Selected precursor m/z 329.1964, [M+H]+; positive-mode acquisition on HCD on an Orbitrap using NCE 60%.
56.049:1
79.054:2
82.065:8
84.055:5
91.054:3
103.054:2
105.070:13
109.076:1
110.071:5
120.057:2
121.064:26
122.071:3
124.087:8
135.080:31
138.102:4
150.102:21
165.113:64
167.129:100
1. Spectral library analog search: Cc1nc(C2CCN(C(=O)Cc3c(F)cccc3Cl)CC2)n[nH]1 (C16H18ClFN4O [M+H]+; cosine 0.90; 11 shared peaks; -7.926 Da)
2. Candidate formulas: C13H25ClN8 (+0.2 ppm), C15H30F2O3S (+2.3 ppm), C18H24N4O2 (-2.4 ppm), C10H26ClFN8O (-3.3 ppm); 16 CHNOPSFCl formulas within 5 ppm
3. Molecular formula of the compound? C18H24N4O2
4. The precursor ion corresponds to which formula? C18H25N4O2+
5. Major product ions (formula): 167.129 C8H15N4+, 165.113 C8H13N4+, 135.080 C9H11O+
6. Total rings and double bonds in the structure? 9
7. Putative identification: 3-(3-METHOXYPHENYL)-1-[4-(5-METHYL-4H-1,2,4-TRIAZOL-3-YL)PIPERIDIN-1-YL]PROPAN-1-ONE
8. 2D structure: C1CN(C(=O)CCc2cccc(OC)c2)CCC1c1n[nH]c(C)n1
